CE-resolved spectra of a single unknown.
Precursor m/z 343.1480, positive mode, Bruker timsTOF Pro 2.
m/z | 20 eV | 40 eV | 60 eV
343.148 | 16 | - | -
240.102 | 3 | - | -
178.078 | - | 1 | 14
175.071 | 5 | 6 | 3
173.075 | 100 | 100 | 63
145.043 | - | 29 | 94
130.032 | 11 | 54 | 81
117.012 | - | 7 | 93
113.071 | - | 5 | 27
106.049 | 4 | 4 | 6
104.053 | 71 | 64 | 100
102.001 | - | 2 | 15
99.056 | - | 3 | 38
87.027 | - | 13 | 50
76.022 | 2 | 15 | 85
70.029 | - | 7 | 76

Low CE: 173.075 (C7H13N2OS+) most intense. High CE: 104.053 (C4H10NS+) most intense.
{"adduct": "[M+H]+", "fragments": "178.078 C14H10+; 173.075 C7H13N2OS+; 145.043 C5H9N2OS+; 130.032 C5H8NOS+; 117.012 C3H5N2OS+; 113.071 C5H9N2O+; 104.053 C4H10NS+; 102.001 C3H4NOS+", "formula": "C19H22N2O2S", "smiles": "O=C(NCCOc1ccccc1-c1ccccc1)N1CCSCC1"}
